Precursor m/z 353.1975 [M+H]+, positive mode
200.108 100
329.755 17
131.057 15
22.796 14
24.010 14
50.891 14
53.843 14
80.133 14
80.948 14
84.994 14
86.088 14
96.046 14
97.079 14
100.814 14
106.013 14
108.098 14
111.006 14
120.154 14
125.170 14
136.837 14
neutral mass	352.1899
formula	C20H24N4O2
rdbe	11
smiles	O=C(c1cccc2c1ccn2CC(C)C)N1CCCCC1c1ncon1
name	1-(2-methylpropyl)-4-[2-(1,2,4-oxadiazol-3-yl)piperidine-1-carbonyl]-1H-indole
instrument	Bruker timsTOF Pro 2
collision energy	40 eV
ccs	270.9
